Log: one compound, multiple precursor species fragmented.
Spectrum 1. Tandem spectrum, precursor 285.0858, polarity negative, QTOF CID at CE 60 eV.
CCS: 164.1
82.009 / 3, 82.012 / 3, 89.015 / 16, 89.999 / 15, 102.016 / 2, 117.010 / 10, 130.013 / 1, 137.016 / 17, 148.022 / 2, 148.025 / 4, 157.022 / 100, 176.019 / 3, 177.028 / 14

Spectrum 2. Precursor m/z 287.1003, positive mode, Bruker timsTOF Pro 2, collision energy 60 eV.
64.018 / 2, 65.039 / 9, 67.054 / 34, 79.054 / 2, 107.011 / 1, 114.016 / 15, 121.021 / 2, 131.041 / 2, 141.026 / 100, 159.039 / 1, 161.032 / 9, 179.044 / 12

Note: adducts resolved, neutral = 286.0931 from 285.0858 as [M-H]-; 286.0930 from 287.1003 as [M+H]+.
{"formula": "C13H13F3N2O2", "fragments": "from the [M-H]- precursor, 177.028 C6H4F3N2O-; 157.022 C6H3F2N2O-; 148.025 C5H3F3N2-; 137.016 C6H2FN2O-; 117.010 C6HN2O-", "smiles": "O=C(CC1C=CCC1)Nc1cc(C(F)(F)F)c[nH]c1=O"}
